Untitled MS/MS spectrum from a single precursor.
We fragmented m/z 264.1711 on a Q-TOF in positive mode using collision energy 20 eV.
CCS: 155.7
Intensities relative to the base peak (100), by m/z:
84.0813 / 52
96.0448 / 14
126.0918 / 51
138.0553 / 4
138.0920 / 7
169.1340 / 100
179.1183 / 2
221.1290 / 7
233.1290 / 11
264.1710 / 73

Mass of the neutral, [M+H]+ basis: 264.1711 - 1.0073 = 263.1638 Da
Against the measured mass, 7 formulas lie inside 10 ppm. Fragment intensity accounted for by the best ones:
C14H21N3O2 +1.7 ppm, 100%
C11H22FN3O3 -2.6 ppm, 82%
C7H18FN9O +7.6 ppm, 48%
Going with C14H21N3O2 here - most fragments fit it, +1.7 ppm off, RDBE 6.
Sub-formulas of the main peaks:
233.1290 C13H17N2O2+, loss of methylamine (CH5N)
221.1290 C12H17N2O2+, loss of C2H5N
169.1340 C9H17N2O+, loss of C5H5NO
138.0920 C8H12NO+, loss of C6H10N2O
126.0918 C7H12NO+, loss of C7H10N2O
96.0448 C5H6NO+, loss of C9H16N2O
84.0813 C5H10N+, loss of C9H12N2O2; tetrahydropyridinium (piperidine type)
On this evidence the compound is 3-(methylamino)-1-[4-(pyridin-2-yloxy)piperidin-1-yl]propan-1-one (C14H21N3O2), SMILES c1cccnc1OC1CCN(C(=O)CCNC)CC1.
Exact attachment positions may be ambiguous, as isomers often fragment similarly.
